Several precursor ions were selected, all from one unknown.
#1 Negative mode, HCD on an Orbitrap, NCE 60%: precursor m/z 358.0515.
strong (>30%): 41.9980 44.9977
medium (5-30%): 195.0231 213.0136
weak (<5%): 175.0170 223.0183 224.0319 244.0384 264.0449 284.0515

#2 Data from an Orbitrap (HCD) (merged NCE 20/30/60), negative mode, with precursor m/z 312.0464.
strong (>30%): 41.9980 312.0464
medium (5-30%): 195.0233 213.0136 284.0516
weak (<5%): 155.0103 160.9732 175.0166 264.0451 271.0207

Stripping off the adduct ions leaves 313.0533 from 358.0515 as [M+HCOO]-; 313.0537 from 312.0464 as [M-H]-.
1. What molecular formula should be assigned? C12H9F6NO2
2. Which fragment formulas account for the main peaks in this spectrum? from the [M-H]- precursor, 284.0516 C11H8F6NO-, 264.0451 C11H7F5NO-, 213.0136 C8H3F6-, 195.0233 C8H4F5-, 41.9980 CNO-
3. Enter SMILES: C(F)(F)(F)c1cc(C2OC(=O)NC2C)cc(C(F)(F)F)c1
